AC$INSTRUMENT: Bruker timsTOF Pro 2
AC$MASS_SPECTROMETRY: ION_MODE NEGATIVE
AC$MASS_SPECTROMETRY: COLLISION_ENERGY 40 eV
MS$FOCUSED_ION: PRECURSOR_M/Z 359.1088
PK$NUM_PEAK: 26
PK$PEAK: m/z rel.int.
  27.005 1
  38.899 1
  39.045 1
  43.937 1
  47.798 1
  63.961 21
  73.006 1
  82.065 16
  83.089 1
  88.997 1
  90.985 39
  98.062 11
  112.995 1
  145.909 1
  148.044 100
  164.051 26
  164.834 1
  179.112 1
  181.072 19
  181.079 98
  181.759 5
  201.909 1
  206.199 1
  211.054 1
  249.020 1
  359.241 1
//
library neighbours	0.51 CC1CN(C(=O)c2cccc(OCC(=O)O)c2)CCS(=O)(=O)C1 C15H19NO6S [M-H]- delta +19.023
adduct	[M+HCOO]-
formula	C14H19FN2O3S
fragments	181.079 C9H10FN2O-, 148.044 C5H10NO2S-, 98.062 C5H8NO-, 90.985 C2H3O2S-, 82.065 C5H8N-, 63.961 O2S-
rdbe	6
smiles	Cc1ccc(CNC(=O)NCC2CCCS2(=O)=O)cc1F
name	3-[(1,1-dioxo-1lambda6-thiolan-2-yl)methyl]-1-[(3-fluoro-4-methylphenyl)methyl]urea
